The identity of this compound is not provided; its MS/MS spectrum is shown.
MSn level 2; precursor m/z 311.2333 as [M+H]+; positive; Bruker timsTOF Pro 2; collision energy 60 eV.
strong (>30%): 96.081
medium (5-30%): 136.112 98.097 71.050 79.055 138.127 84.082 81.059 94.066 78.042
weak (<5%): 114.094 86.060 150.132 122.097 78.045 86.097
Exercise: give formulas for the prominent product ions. 136.112 C9H14N+; 98.097 C6H12N+; 96.081 C6H10N+
State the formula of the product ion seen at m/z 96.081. C6H10N+
Determine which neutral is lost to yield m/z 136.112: C8H17NO3
Which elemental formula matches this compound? C17H30N2O3
Substructure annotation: amide, alcohol, tertiary amine, piperidine
Annotation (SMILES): O=C(CC1CCCO1)N1CCC(O)(CN2CCCCC2)CC1
